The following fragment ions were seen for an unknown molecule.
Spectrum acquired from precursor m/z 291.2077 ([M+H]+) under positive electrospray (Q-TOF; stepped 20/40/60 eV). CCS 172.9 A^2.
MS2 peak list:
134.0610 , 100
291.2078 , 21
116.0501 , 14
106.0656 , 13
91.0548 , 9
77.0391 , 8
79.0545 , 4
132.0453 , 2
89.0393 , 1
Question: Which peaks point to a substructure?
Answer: 77.0391 = phenyl
Question: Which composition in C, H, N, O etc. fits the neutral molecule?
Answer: C17H26N2O2
Question: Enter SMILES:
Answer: CNc1ccccc1C(=O)NCC1CCCOC1C(C)C
